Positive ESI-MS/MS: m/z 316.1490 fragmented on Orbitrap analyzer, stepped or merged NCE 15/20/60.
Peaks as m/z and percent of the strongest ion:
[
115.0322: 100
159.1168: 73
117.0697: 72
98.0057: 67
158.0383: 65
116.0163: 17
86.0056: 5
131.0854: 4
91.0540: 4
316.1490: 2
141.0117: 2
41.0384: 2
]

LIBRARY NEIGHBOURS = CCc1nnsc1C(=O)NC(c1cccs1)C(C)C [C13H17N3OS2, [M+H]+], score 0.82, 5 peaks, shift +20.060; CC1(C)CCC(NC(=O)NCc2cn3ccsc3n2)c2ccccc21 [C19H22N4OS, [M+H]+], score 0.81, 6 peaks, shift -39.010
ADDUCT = [M+H]+
NEUTRAL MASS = 315.1405
FORMULA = C17H21N3OS
PRECURSOR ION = C17H22N3OS+
SMILES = CC1(C)CCC(NC(=O)NCc2nccs2)c2ccccc21
